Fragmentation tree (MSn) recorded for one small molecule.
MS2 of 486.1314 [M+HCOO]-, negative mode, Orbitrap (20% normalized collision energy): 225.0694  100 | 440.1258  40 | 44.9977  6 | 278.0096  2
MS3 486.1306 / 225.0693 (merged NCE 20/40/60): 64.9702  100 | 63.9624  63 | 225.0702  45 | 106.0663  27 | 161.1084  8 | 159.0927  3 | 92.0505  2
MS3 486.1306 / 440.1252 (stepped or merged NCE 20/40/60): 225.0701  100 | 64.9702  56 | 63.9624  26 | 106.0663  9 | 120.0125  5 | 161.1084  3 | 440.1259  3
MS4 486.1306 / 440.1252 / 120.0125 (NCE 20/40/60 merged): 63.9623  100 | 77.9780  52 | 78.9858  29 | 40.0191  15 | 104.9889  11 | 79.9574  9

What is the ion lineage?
C21H23F3N3O5S-, minus CH2O2 gives C20H21F3N3O3S-, minus C17H15F3N2O gives C3H6NO2S-
{"formula": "C20H22F3N3O3S", "smiles": "C1CN(S(=O)(=O)CCNC(=O)c2ccccc2C(F)(F)F)CCN1c1ccccc1"}
